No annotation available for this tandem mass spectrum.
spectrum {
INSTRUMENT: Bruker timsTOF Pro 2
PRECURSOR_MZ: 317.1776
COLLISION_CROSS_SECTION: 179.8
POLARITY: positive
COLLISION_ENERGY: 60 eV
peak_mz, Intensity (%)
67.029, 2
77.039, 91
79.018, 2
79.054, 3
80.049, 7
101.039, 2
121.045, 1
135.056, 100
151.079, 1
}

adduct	[M+H]+
formula	C17H21FN4O
smiles	CN(C)C(CNC(=O)c1cc(C2CC2)[nH]n1)c1cccc(F)c1
name	5-cyclopropyl-N-[2-(dimethylamino)-2-(3-fluorophenyl)ethyl]-1H-pyrazole-3-carboxamide
